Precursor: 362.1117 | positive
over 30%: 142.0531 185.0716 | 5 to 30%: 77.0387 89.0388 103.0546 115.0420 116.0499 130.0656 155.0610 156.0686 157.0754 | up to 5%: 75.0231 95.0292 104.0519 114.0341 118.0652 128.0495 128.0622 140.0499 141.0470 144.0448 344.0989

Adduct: [M+H]+
Formula: C18H14F3N3O2
Fragments: 156.0686 C10H8N2+, 142.0531 C9H6N2+, 77.0387 C6H5+
Smiles: Cc1cc(C(=O)Nc2ccc(OC(F)(F)F)cc2)nn1-c1ccccc1
Instrument: Bruker timsTOF Pro 2
Collision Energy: 60 eV
Ccs: 187.2
